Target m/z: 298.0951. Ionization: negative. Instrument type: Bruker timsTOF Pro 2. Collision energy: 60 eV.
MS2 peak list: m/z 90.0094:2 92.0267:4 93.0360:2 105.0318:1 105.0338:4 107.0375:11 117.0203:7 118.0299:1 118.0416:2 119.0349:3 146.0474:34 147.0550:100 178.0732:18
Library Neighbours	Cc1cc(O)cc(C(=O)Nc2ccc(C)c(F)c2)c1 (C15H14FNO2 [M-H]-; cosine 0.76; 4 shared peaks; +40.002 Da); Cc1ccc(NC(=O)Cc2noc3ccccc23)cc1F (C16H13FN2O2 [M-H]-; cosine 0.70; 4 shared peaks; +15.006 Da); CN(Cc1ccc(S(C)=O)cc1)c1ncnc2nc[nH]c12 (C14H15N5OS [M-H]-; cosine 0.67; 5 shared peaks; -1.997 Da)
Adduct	[M-H]-
Candidate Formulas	C8H19Cl2N7O (-1.5 ppm), C13H21Cl2F2N (+1.6 ppm), C14H13N5O3 (+1.8 ppm), C11H14FN5O4 (-2.0 ppm), C12H18N3O4P (-3.7 ppm); 33 CHNOPSFCl formulas within 10 ppm
Formula	C14H13N5O3
Fragments	178.0732 C7H8N5O-, 147.0550 C8H7N2O-, 146.0474 C6H4N5-
Groups	phenol, methoxy, benzene ring, pyrimidine
Smiles	COCc1ncc(-c2noc(-c3ccccc3O)n2)c(N)n1
